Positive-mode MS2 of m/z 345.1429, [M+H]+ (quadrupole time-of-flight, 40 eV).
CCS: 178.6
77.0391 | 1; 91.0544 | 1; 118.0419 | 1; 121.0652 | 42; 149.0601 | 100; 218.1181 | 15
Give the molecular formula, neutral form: C16H19F3N2O3. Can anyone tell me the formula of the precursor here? C16H20F3N2O3+. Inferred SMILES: COC(=O)c1ccc(CN2CCCC2C(=O)NCC(F)(F)F)cc1.
